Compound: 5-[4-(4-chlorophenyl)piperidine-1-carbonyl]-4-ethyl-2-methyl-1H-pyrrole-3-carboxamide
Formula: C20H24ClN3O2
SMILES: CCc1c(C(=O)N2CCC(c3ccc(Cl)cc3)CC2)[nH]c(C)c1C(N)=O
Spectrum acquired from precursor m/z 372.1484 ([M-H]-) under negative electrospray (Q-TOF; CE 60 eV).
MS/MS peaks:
|Mass|RelativeIntensity|annotation|
|---:|---:|---:|
|108.0824|100|C7H10N-|
|133.0766|31|C8H9N2-|
|354.1395|23|C20H21ClN3O-|
|118.0530|22|C7H6N2-|
|151.0875|15|C8H11N2O-|
|131.0606|13|C8H7N2-|
|177.1026|9|C10H13N2O-|
|136.0633|8||
